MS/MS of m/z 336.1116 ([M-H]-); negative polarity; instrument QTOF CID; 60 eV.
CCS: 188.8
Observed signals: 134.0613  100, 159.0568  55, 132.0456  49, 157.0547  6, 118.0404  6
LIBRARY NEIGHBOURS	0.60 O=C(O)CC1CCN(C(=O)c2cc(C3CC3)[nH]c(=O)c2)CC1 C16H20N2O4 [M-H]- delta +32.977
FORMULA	C17H15N5O3
FRAGMENTS	159.0568 C9H7N2O-; 134.0613 C8H8NO-; 132.0456 C8H6NO-; 118.0404 C6H4N3-
RDBE	13
SMILES	c1(-c2noc(CNC(=O)c3cc4c([nH]c3=O)CCC4)n2)ccncc1
NAME	2-oxo-N-{[3-(pyridin-4-yl)-1,2,4-oxadiazol-5-yl]methyl}-1H,2H,5H,6H,7H-cyclopenta[b]pyridine-3-carboxamide
